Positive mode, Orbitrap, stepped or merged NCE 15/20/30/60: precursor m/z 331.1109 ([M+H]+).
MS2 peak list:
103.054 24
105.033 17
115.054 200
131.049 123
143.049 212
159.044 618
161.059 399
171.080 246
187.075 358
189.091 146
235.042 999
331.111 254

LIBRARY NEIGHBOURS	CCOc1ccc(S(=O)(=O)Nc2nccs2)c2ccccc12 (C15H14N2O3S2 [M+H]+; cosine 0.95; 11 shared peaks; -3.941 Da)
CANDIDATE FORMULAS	C17H18N2O3S (-0.6 ppm), C18H11FN6 (+2.1 ppm), C13H21ClF2O5 (-2.8 ppm); 37 CHNOPSFCl formulas within 5 ppm
FORMULA	C17H18N2O3S
FRAGMENTS	235.042 C12H11O3S+, 171.080 C12H11O+, 115.054 C9H7+
SMILES	CCOc1ccc(S(=O)(=O)n2ccnc2CC)c2ccccc12
